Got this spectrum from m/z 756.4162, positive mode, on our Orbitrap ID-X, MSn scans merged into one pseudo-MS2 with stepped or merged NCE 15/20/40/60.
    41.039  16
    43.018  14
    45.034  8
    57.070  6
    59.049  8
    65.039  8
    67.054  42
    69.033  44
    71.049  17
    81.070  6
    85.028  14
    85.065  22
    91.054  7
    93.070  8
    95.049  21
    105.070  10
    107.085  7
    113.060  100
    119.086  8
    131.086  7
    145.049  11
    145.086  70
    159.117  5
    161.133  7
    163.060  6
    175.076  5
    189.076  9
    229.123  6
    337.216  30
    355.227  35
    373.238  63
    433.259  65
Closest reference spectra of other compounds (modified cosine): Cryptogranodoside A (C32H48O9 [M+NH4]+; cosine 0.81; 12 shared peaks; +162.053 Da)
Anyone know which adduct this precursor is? [M+NH4]+
Molecular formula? C38H58O14
NP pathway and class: Terpenoids / Steroids
Name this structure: Urechitoxin
What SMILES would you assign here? COC1CC(OC2CCC3(C)C(CCC4C3CCC3(C)C(C5=CC(=O)OC5)C(OC(C)=O)CC43O)C2)OC(C)C1OC1OC(CO)C(O)C(O)C1O
Family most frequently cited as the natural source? Apocynaceae
